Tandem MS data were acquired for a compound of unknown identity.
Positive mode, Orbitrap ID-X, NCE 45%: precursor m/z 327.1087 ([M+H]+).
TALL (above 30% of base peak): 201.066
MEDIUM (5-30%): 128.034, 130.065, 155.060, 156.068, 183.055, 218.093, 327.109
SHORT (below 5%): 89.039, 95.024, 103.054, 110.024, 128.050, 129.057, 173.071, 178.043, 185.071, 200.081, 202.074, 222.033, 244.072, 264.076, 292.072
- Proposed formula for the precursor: C16H15N4O4+
- Peak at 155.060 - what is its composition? C10H7N2+
- Formula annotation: C16H14N4O4
- RDBE: 12
- Write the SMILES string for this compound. Cc1ocnc1C(=O)NCc1cccc(-n2ccc(C(=O)O)n2)c1
